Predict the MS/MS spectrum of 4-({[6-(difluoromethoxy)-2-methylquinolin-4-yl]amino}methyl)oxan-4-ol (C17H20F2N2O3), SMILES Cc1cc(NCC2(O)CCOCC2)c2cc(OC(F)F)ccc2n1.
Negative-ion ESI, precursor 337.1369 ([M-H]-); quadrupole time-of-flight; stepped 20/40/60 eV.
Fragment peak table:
MAJOR: 187.088 [C11H11N2O-] / 337.137 [C17H19F2N2O3-] | MODERATE: 140.051 [C10H6N-] / 160.057 [C10H7FN-] / 171.069 [C11H9NO-] / 172.064 [C10H8N2O-] / 208.058 [C11H8F2NO-] / 223.069 [C11H9F2N2O-] / 237.085 [C12H11F2N2O-] | MINOR: 158.062 [C10H8NO-] / 169.077 [C11H9N2-] / 173.071 [C10H9N2O-] / 189.084
Collision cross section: 180.3
